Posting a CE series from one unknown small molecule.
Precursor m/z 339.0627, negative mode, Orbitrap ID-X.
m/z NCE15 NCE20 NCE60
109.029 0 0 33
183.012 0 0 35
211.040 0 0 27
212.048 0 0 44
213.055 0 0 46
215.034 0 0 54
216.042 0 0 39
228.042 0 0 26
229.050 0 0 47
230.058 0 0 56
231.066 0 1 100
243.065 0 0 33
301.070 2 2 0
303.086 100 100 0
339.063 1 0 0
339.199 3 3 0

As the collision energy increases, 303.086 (C16H15O6-) gives way to 231.066 (C13H11O4-) as the dominant ion.
Question: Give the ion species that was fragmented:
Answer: [M+Cl]-
Question: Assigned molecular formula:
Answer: C16H16O6
Question: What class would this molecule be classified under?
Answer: Organooxygen compounds / Ethers
Question: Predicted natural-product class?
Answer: Shikimates and Phenylpropanoids; Isoflavonoids
Question: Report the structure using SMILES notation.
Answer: OCC1(O)COc2cc(O)ccc2-c2cc(O)c(O)cc2C1
Question: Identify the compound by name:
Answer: (R)-7-(Hydroxymethyl)-7,8-dihydro-6H-dibenzo[b,d]oxocine-3,7,10,11-tetraol
Question: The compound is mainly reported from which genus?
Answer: Biancaea
